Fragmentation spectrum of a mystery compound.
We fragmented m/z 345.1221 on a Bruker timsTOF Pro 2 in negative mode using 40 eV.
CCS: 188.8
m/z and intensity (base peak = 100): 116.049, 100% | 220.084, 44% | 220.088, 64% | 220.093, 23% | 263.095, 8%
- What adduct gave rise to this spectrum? [M-H]-
- Elemental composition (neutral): C17H14N8O
- Which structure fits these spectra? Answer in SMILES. O=C(NCc1nnn[nH]1)c1cn(-c2ccccc2)nc1-c1cccnc1
